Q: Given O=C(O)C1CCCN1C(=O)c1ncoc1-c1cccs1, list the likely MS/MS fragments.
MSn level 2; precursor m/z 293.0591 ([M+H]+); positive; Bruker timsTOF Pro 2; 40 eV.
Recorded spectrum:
94.9952 9
110.9904 13
122.0064 100
122.9905 5
150.0016 41
168.0115 2
177.9965 70
